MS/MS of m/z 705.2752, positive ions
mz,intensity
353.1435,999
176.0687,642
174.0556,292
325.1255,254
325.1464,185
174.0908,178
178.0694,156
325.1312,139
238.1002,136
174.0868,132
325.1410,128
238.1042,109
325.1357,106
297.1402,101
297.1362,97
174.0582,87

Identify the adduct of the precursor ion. [2M+H]+
What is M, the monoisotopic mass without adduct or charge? 352.1347
So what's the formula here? C16H18F2N4O3
Best-matching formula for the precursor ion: C32H37F4N8O6+
Identify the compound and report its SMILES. COc1cccc(-n2cc(C(=O)N3CCOCC3CC(F)F)nn2)c1
MS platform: Bruker timsTOF Pro 2
Which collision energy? 40 eV
